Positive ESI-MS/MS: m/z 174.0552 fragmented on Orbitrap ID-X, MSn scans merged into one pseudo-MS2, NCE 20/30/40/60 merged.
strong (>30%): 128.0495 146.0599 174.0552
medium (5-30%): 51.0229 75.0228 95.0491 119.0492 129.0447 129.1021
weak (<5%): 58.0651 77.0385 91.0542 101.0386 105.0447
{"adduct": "[M+H]+", "candidate_formulas": "C10H7NO2 (+1.4 ppm), C5H10F3NS (-3.9 ppm)", "formula": "C10H7NO2", "precursor_ion": "C10H8NO2+", "class": "Organoheterocyclic compounds > Quinolines and derivatives > Quinoline carboxylic acids", "smiles": "O=C(O)c1ccc2ccccc2n1", "name": "Quinoline-2-carboxylic acid"}
